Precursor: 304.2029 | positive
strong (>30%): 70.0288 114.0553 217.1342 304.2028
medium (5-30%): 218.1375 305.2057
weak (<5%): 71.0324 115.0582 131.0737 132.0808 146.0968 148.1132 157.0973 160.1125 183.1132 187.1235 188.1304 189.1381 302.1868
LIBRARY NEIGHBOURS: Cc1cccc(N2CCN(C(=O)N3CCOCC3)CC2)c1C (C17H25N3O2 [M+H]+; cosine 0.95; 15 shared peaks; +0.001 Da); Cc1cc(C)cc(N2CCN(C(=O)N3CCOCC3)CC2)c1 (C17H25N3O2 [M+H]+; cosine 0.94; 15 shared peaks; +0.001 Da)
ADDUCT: [M+H]+
NEUTRAL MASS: 303.1947
CANDIDATE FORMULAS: C14H26FN3O3 (-0.6 ppm), C17H25N3O2 (+3.1 ppm), C10H22FN9O (+8.2 ppm), C12H23F2N7 (-8.8 ppm), C14H26F5N (-9.6 ppm); 11 CHNOPSFCl formulas within 10 ppm
FORMULA: C17H25N3O2
FRAGMENTS: 217.1342 C13H17N2O+, 157.0973 C7H13N2O2+, 132.0808 C9H10N+, 114.0553 C5H8NO2+, 70.0288 C3H4NO+
RDBE: 7
SMILES: Cc1cccc(C)c1N1CCN(C(=O)N2CCOCC2)CC1
INSTRUMENT: Bruker timsTOF Pro 2
COLLISION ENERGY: 20/40/60 eV combined
CCS: 170.1
